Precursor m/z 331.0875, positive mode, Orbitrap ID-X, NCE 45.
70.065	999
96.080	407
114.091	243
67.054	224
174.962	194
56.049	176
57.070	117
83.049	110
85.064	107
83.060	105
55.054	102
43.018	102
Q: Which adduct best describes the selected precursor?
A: [M+H]+
Q: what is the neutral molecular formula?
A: C14H19ClN2O3S
Q: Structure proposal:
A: O=S(=O)(NC1CN(C2CCOCC2)C1)c1ccccc1Cl
